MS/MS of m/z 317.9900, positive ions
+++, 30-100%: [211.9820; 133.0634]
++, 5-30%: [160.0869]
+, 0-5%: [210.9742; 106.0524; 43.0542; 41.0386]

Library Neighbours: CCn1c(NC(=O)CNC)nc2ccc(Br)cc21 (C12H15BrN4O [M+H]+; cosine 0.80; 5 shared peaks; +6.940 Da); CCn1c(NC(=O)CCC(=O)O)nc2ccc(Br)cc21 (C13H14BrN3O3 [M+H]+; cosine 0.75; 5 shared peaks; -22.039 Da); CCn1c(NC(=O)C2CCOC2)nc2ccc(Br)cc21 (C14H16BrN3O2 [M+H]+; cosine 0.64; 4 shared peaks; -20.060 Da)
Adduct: [M+H]+
Formula: C10H12BrN3O2S
Smiles: CC(C)S(=O)(=O)n1c(N)nc2ccc(Br)cc21
Name: 6-bromo-1-(isopropylsulfonyl)-1H-benzimidazol-2-amine
Instrument: Orbitrap ID-X
Collision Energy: NCE 60%
